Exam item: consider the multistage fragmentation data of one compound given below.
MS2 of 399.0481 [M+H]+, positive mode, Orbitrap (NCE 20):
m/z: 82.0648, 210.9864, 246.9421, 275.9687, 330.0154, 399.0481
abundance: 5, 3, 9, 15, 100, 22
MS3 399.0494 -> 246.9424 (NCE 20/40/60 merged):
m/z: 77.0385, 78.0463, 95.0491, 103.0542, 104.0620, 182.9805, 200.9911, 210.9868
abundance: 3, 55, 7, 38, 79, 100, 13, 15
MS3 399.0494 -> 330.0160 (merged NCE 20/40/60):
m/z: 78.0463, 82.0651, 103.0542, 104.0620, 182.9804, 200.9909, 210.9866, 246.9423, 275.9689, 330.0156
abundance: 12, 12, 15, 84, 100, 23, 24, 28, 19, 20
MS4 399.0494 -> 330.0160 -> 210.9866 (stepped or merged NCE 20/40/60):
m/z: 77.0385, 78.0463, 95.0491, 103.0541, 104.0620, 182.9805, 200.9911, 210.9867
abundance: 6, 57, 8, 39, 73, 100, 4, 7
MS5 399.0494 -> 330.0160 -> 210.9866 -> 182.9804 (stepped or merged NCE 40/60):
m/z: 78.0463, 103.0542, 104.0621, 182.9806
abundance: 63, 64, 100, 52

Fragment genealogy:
C15H20BrN4O2S+ -(C7H12N4)-> C8H8BrO2S+
C15H20BrN4O2S+ -(C2H3N3)-> C13H17BrNO2S+
Formula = C15H19BrN4O2S
Name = 1-(4-bromo-2,6-dimethylbenzenesulfonyl)-3-(1H-1,2,4-triazol-1-yl)piperidine
Smiles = Cc1cc(Br)cc(C)c1S(=O)(=O)N1CCCC(n2cncn2)C1
